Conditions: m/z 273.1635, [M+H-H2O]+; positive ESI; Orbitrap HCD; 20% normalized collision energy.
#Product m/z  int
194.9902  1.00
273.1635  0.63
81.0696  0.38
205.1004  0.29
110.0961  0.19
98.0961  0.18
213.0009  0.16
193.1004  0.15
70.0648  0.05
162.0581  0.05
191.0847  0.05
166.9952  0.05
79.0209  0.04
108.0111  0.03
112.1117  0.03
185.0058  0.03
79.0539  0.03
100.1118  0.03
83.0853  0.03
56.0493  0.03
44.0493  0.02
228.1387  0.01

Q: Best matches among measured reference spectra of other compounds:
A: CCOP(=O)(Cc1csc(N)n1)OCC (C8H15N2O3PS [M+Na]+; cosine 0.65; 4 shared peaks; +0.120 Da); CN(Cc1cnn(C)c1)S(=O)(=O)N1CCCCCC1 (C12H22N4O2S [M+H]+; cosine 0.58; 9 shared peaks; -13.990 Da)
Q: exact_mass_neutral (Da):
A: 290.1664
Q: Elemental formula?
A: C13H26N2O3S
Q: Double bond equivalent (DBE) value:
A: 2
Q: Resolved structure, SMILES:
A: C1CC(C)CCN1S(=O)(=O)N(C)CC1(O)CCCC1
